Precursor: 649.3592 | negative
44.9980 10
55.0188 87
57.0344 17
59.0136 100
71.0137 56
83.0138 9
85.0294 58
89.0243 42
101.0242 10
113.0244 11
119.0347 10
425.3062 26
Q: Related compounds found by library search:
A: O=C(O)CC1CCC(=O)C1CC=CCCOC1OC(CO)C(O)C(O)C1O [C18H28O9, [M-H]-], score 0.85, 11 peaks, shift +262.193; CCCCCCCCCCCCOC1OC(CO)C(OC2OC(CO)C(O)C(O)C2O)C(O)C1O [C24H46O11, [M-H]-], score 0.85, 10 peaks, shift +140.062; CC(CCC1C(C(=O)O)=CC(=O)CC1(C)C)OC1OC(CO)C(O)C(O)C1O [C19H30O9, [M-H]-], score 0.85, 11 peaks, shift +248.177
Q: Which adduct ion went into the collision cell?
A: [M-H]-
Q: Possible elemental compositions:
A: C35H54O11 (-0.2 ppm), C34H55ClF4N2OS (+0.8 ppm), C32H54F4N4OS2 (-1.6 ppm), C33H50F3N6O2P (-3.1 ppm), C29H50N10O5S (-3.3 ppm); 227 CHNOPSFCl formulas within 5 ppm
Q: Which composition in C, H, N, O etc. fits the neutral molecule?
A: C35H54O11
Q: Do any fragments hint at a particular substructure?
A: 113.0244 = hexuronic-acid or hexose ring fragment, 59.0136 = acetate or sugar cross-ring ion
Q: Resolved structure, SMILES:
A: CC1(C)CCC2(C(=O)O)CCC3=C(CCC4C3(C)CCC3C4(C)CC(O)C(OC4OC(CO)C(O)C(O)C4O)C3(C)C(=O)O)C2C1
Q: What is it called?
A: Fallaxsaponin A
Q: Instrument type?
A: Orbitrap ID-X, MSn scans merged into one pseudo-MS2
Q: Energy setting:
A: merged NCE 20/30/40/60
